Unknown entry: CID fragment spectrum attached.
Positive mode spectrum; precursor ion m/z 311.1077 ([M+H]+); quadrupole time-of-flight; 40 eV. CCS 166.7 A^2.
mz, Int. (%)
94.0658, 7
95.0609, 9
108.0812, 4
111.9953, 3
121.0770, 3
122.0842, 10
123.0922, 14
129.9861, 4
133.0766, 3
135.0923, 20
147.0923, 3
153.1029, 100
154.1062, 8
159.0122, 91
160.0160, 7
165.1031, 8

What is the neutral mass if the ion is [M+H]+? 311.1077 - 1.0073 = 310.1004 Da.
Mass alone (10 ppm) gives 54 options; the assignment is C14H16ClFN4O, error +2.4 ppm, RDBE 8.
Subformula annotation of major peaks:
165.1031 C9H13N2O+, loss of C5H4ClFN2
159.0122 C6H5ClFN2+, loss of C8H12N2O
153.1029 C8H13N2O+, loss of C6H4ClFN2
129.9861 C5H2ClFN+, loss of C9H15N3O
123.0922 C7H11N2+, loss of C7H6ClFN2O
122.0842 C7H10N2+, loss of C7H7ClFN2O
95.0609 C5H7N2+, loss of C9H10ClFN2O
Possible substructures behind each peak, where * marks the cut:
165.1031 *CC1CCOC1c1cnn(C)c1
159.0122 *CNc1ncc(Cl)cc1F
153.1029 *C1CCOC1c1cnn(C)c1
129.9861 *c1ncc(Cl)cc1F
Spectrum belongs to rac-5-chloro-3-fluoro-N-{[(2R,3S)-2-(1-methyl-1H-pyrazol-4-yl)oxolan-3-yl]methyl}pyridin-2-amine (C14H16ClFN4O); structure given as Cn1cc(C2OCCC2CNc2ncc(Cl)cc2F)cn1.
